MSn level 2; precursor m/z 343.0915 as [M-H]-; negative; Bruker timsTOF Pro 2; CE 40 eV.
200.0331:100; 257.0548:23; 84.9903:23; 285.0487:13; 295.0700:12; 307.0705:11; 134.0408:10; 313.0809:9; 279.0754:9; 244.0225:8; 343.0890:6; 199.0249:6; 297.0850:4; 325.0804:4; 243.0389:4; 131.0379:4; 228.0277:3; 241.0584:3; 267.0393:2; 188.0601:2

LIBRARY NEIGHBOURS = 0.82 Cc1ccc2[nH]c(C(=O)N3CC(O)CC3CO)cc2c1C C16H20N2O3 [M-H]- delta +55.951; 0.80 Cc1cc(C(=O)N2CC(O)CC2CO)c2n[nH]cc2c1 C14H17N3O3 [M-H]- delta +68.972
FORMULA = C15H15F3N2O4
FRAGMENTS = 295.0700 C14H10F3N2O2-, 285.0487 C12H8F3N2O3-, 257.0548 C11H8F3N2O2-, 200.0331 C9H5F3NO-, 84.9903 CF3O-
SMILES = O=C(c1cc2ccc(OC(F)(F)F)cc2[nH]1)N1CC(O)CC1CO
